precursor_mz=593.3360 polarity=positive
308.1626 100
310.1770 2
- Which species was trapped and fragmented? [2M+Na]+
- Formula: C18H23NO2
- Composition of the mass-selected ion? C36H46N2NaO4+
- MS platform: Bruker timsTOF Pro 2
- Which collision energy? 40 eV
